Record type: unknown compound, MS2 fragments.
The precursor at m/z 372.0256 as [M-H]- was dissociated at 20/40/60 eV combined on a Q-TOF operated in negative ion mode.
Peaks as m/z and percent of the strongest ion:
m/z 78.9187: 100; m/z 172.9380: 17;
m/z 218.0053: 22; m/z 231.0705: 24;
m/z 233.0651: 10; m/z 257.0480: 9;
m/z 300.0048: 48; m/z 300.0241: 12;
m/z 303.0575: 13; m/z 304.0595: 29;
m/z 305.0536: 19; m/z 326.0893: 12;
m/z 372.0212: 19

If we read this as [M-H]-, the neutral should be 372.0256 + 1.0073 = 373.0329 Da.
Allowing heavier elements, C15H17BrFNO4 fits at +1.0 ppm (RDBE 7).
So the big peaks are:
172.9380 C6H3BrF-, loss of C9H13NO4
78.9187 Br-, loss of C15H16FNO4; bromide
Fragmentation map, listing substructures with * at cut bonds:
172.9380 *c1cc(F)ccc1Br
These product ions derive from O=C(O)CCN(CC1CCCO1)C(=O)c1cc(F)ccc1Br, molecular formula C15H17BrFNO4.
This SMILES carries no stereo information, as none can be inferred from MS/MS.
